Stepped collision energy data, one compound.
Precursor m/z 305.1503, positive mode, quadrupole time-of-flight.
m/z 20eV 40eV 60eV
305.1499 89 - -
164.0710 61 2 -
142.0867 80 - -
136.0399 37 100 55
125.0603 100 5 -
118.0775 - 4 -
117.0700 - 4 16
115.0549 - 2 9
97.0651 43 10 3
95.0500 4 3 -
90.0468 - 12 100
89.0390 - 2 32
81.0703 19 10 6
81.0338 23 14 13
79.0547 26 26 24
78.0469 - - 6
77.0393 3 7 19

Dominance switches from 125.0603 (C7H9O2+) to 90.0468 (C7H6+) across the collision energy range.
Question: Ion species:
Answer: [M+H]+
Question: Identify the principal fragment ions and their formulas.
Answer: 164.0710 C9H10NO2+, 142.0867 C7H12NO2+, 136.0399 C7H6NO2+, 125.0603 C7H9O2+, 117.0700 C9H9+, 97.0651 C6H9O+, 90.0468 C7H6+, 89.0390 C7H5+
Question: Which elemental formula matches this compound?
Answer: C16H20N2O4
Question: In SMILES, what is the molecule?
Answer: O1C2CCC1C(C(=O)NC(CC)c1cccc([N+](=O)[O-])c1)C2
